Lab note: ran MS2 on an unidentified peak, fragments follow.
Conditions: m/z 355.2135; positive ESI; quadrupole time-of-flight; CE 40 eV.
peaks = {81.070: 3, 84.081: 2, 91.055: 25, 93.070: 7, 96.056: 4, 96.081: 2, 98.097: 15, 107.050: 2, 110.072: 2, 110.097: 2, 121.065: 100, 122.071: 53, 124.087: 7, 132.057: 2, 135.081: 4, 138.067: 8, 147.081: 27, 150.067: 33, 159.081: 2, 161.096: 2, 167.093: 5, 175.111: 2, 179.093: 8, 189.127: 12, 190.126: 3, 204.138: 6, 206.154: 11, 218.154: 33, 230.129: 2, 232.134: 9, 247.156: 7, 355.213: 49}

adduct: [M+H]+
formula: C20H26N4O2
groups: amide; methoxy; benzene ring; piperidine
smiles: COc1ccccc1C1CCC(C)CN1C(=O)C1CCc2nncn2C1
name: 2-(2-methoxyphenyl)-5-methyl-1-{5H,6H,7H,8H-[1,2,4]triazolo[4,3-a]pyridine-6-carbonyl}piperidine
